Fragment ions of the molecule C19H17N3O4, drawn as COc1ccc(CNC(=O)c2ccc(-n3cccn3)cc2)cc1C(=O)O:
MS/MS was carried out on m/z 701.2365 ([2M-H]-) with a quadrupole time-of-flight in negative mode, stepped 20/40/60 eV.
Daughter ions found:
m/z=279.1141; ab=100
m/z=350.1145; ab=78
m/z=249.1034; ab=13
m/z=306.1245; ab=9
m/z=186.0676; ab=6
